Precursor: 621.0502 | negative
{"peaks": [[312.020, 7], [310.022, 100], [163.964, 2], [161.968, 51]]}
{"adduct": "[2M-H]-", "formula": "C13H13NO4S2", "fragments": "310.022 C13H12NO4S2-", "smiles": "O=C(O)C(CNS(=O)(=O)c1cccs1)c1ccccc1", "instrument": "Bruker timsTOF Pro 2", "collision_energy": "20 eV", "ccs": "230.8"}
